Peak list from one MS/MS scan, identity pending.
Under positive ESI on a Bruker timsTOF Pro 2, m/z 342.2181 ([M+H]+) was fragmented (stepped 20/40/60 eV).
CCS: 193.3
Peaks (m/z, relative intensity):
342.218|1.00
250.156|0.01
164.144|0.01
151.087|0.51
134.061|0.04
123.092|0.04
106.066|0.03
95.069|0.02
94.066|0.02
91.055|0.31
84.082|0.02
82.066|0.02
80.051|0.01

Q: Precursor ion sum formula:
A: C20H28N3O2+
Q: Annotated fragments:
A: 151.087 C8H11N2O+, 134.061 C8H8NO+, 123.092 C7H11N2+, 91.055 C7H7+
Q: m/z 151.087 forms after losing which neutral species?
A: C12H17NO
Q: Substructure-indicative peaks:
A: 91.055 = benzyl/tropylium
Q: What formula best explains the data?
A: C20H27N3O2
Q: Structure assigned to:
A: N-benzyl-N-(2-methylpropyl)-3-(piperidin-4-yl)-1,2-oxazole-5-carboxamide
Q: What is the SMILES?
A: CC(C)CN(Cc1ccccc1)C(=O)c1cc(C2CCNCC2)no1
